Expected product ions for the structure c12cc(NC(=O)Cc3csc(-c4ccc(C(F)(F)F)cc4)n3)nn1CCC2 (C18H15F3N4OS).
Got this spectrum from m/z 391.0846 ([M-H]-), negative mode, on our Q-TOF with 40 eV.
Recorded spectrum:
70.997,100; 94.042,8; 96.976,14; 220.057,22; 242.026,8; 268.006,41; 391.081,4
